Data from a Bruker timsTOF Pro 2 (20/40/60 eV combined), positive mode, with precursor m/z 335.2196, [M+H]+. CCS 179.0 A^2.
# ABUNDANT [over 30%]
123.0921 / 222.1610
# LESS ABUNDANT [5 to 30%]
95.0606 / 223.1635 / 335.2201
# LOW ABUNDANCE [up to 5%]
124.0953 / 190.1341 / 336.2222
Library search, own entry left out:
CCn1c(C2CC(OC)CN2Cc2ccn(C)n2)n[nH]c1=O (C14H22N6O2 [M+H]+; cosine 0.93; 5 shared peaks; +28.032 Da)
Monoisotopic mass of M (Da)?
334.2117
Molecular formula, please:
C16H26N6O2
Formula, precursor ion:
C16H27N6O2+
Formula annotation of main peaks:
222.1610 C12H20N3O+; 123.0921 C7H11N2+; 95.0606 C5H7N2+
Groups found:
methoxy, tertiary amine, pyrrolidine, pyrazole
SMILES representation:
CCn1cc(CCN2CC(OC)CC2c2n[nH]c(=O)n2CC)cn1
